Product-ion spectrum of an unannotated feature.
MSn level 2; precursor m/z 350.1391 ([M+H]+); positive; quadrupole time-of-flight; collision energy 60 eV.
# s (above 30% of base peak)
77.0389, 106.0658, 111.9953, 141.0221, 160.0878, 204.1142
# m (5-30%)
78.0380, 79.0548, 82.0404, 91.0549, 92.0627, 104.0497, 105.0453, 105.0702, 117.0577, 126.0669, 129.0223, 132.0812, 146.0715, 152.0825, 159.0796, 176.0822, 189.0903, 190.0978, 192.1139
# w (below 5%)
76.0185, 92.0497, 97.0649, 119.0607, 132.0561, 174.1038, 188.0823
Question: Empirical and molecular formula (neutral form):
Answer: C16H20ClN5O2
Question: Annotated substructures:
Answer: alcohol; aniline nitrogen; pyridine; aryl chloride
Question: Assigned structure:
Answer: OC1CC(c2nnc3n2CCOC3)CC1CNc1ncccc1Cl
